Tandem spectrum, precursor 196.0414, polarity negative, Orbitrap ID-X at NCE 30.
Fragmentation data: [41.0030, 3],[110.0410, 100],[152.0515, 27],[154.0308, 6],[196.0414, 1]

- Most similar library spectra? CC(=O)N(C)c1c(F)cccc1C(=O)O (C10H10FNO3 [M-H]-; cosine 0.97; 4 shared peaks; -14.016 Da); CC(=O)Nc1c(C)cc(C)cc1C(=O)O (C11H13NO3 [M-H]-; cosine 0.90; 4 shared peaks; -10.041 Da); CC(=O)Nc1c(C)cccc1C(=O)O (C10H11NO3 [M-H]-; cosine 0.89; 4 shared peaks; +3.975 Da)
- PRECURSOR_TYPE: [M-H]-
- Formula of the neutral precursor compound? C9H8FNO3
- Exercise: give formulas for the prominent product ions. 154.0308 C7H5FNO2-; 152.0515 C8H7FNO-; 110.0410 C6H5FN-
- Annotated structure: c1(C(=O)O)ccc(F)cc1NC(C)=O
- Name: 2-Acetamido-4-fluorobenzoic acid
